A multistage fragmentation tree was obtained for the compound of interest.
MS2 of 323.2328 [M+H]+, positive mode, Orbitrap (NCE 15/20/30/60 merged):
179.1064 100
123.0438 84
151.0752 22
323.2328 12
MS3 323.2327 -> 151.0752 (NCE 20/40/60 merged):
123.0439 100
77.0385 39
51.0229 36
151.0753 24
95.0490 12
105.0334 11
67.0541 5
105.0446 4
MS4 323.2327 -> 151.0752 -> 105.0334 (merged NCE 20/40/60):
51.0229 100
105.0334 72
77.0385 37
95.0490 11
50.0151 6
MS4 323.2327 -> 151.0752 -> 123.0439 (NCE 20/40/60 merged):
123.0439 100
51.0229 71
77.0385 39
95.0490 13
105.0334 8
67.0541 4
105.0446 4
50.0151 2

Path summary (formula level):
C18H31N2O3+ -(C9H20N2O)-> C9H11O2+ -(C2H6O)-> C7H5O+
C18H31N2O3+ -(C9H20N2O)-> C9H11O2+ -(C2H4)-> C7H7O2+
Elemental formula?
C18H30N2O3
Output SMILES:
CCOc1cc(CNCCCN2CCOCC2)ccc1OCC
